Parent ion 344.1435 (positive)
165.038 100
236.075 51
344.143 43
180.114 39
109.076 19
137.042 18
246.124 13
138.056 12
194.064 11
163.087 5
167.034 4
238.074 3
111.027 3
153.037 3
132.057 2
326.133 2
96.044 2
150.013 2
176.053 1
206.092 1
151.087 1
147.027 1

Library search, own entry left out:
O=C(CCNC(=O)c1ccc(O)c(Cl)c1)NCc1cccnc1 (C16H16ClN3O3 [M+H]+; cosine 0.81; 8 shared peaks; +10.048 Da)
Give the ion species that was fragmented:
[M+H]+
Which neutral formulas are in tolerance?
C9H23FN7O2PS (+1.9 ppm), C12H20F3N3O5 (+2.1 ppm), C18H21N3O2S (+2.3 ppm), C14H27ClFNO3S (-6.4 ppm), C11H21F3N5O2P (-6.6 ppm); 60 CHNOPSFCl formulas within 10 ppm
Top-ranked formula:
C18H21N3O2S
Composition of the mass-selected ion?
C18H22N3O2S+
Give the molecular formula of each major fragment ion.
236.075 C12H14NO2S+, 180.114 C9H14N3O+, 165.038 C9H9OS+, 137.042 C8H9S+, 109.076 C6H9N2+
Please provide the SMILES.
Cc1ccc(C2CC2C(=O)NCCC(=O)NCc2cccnc2)s1
MS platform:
Bruker timsTOF Pro 2
Which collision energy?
20 eV
Collision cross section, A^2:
174.7
